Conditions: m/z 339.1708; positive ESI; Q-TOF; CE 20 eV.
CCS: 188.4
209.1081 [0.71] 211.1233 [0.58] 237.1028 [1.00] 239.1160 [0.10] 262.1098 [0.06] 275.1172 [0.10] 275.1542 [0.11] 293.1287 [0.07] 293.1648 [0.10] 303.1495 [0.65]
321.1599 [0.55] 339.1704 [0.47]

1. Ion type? [M+H]+
2. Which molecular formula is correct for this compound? C20H22N2O3
3. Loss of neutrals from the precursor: H2O (water) to 321.1599; H4O2 (two waters) to 303.1495
4. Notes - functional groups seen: amide; alcohol; benzene ring; indole
5. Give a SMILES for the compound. CCn1c2ccccc2c2cc(NC(=O)C(O)C3(O)CCC3)ccc21
